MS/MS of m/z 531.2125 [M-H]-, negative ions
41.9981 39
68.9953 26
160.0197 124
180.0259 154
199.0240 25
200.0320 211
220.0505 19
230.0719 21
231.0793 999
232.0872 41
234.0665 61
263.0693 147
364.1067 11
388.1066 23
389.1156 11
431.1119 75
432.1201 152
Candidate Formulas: C29H27F3N6O (-0.1 ppm), C23H34F6N2O3S (+0.6 ppm), C24H33FN8OS2 (-0.9 ppm), C15H34Cl2F4N10O2 (+3.5 ppm), C23H40ClF3N2O2S2 (+4.9 ppm); 199 CHNOPSFCl formulas within 5 ppm
Formula: C29H27F3N6O
Precursor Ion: C29H26F3N6O-
Rdbe: 18
Smiles: Cc1ccc(C(=O)Nc2ccc(CN3CCN(C)CC3)c(C(F)(F)F)c2)cc1C#Cc1cnc2[nH]ncc2c1
Instrument: Orbitrap ID-X
Collision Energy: NCE 60
